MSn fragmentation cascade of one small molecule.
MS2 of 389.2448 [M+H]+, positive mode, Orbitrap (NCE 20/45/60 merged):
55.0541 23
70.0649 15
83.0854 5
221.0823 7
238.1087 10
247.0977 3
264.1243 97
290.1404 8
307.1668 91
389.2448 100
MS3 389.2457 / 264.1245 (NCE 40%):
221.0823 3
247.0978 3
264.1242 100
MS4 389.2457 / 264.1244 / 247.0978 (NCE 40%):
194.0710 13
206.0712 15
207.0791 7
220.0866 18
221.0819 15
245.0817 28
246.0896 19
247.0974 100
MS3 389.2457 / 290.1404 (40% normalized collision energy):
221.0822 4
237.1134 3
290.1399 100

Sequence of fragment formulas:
C23H29N6+, minus C8H15N gives C15H14N5+, minus H3N gives C15H11N4+
C23H29N6+, minus C6H13N gives C17H16N5+
Formula	C23H28N6
Smiles	C1CN(c2nc(-c3ccnc(NC4CCCCC4)c3)cc3cnccc23)CCN1
